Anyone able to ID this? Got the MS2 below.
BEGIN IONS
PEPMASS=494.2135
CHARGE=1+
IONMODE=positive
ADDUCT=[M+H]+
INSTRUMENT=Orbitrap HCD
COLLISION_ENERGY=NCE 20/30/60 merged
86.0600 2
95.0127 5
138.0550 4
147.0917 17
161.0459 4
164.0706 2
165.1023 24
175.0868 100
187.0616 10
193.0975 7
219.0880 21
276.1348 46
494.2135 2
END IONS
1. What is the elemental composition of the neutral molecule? C24H27N7O5
2. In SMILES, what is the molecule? c1(NCCOC)cc(NC(=O)N2CCCc3cc(CN4CCOCC4=O)c(C=O)nc32)ncc1C#N
3. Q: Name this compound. FGFR4-IN-1
